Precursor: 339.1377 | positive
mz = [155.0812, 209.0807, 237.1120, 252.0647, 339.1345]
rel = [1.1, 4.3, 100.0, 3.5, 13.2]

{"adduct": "[M+H]+", "neutral_mass": "338.1300", "candidate_formulas": "C24H18O2 (-0.8 ppm), C10H21F3N2O7 (+1.0 ppm), C15H20FN4O2P (-1.1 ppm), C16H22N2O4S (+1.2 ppm), C9H17ClF2N10 (+3.0 ppm); 34 CHNOPSFCl formulas within 5 ppm", "formula": "C16H22N2O4S", "smiles": "c1(OCC)c(OCC)cc(C(=O)NC2=NCCS2)cc1OCC", "name": "N-(4,5-dihydro-1,3-thiazol-2-yl)-3,4,5-triethoxybenzamide", "instrument": "Orbitrap ID-X", "collision_energy": "NCE 20"}
